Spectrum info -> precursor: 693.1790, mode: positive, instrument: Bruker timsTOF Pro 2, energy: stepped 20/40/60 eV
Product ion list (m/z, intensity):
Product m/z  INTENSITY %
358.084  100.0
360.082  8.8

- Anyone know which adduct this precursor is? [2M+Na]+
- Neutral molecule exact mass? 335.0940
- Formula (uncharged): C15H17N3O4S
